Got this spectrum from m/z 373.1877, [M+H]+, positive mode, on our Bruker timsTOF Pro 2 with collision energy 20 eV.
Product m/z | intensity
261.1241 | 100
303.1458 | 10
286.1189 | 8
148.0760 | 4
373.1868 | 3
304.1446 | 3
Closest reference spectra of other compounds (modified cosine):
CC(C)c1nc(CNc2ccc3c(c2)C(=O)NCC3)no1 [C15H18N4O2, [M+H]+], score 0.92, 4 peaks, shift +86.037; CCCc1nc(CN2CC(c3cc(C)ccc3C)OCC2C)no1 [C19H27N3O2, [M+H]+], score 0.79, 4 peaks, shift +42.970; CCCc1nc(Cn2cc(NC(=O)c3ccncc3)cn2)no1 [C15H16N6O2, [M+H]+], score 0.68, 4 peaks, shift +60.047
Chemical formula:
C19H24N4O4
Can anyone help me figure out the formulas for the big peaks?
303.1458 C15H19N4O3+; 286.1189 C15H16N3O3+; 261.1241 C14H17N2O3+; 148.0760 C9H10NO+
Identify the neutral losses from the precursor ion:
C4H9NO (morpholine) to 286.1189
Annotated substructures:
amide, aniline nitrogen, benzene ring, morpholine
Best-matching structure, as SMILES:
CCCc1nc(CN2CC(C(=O)N3CCOCC3)Oc3ccccc32)no1
